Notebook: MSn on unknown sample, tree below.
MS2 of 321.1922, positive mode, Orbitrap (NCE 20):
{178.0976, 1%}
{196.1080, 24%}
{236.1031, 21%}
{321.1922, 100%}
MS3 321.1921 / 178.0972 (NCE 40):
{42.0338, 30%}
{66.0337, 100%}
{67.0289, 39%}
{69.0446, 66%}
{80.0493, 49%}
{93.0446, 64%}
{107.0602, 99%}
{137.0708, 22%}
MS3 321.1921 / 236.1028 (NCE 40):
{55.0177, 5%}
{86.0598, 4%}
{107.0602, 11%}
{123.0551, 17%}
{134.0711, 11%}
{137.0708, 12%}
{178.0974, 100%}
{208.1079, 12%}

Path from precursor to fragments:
C16H25N4O3+, minus C7H13NO2 gives C9H12N3O+
C16H25N4O3+, minus C5H11N gives C11H14N3O3+
Which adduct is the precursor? [M+H]+
Chemical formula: C16H24N4O3
2D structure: Cc1cc(=O)n(CC(=O)NC2CCCC2)c(N2CCOCC2)n1
